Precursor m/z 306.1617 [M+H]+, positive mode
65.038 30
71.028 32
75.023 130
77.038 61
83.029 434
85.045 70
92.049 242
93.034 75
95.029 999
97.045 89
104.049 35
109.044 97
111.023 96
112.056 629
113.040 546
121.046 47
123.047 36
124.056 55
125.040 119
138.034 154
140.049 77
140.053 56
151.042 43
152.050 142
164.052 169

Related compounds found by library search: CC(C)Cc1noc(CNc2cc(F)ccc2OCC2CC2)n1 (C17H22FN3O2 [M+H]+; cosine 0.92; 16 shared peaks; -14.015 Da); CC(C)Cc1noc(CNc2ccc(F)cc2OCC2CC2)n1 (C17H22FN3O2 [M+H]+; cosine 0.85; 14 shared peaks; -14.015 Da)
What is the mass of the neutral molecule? 305.1540
Molecular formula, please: C16H20FN3O2
Annotated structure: CCCc1noc(CNc2cc(F)ccc2OCC2CC2)n1
MS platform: Bruker timsTOF Pro 2
CE: 60 eV
Collision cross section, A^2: 170.8
